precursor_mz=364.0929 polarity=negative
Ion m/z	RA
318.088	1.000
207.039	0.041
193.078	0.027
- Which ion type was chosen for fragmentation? [M+HCOO]-
- Neutral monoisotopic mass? 319.0944
- Deduce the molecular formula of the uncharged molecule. C13H13F4N3O2
- Which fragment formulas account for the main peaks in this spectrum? 318.088 C13H12F4N3O2-; 207.039 C7H6F3N2O2-
- Enter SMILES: O=C(CN1CCN(c2ccc(F)cc2)C1=O)NCC(F)(F)F
- Instrument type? Orbitrap ID-X
- CE: NCE 20
